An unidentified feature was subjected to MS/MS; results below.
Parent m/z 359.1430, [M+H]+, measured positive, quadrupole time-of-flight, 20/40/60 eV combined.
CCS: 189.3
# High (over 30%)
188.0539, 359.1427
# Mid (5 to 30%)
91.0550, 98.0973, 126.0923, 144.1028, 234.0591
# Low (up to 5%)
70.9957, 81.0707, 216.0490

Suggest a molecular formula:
C19H22N2O3S
Substructures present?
carboxylic acid, amide, benzene ring, piperidine, thiazole
SMILES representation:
CC1CCC(C(=O)O)CN1C(=O)Cc1csc(Cc2ccccc2)n1
